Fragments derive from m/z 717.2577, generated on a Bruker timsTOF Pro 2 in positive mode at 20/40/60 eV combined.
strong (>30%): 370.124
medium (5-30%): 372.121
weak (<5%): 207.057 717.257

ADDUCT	[2M+Na]+
FORMULA	C14H25N3O3S2
SMILES	O=C(C1CSCN1S(=O)(=O)N1CCCCCC1)N1CCCC1
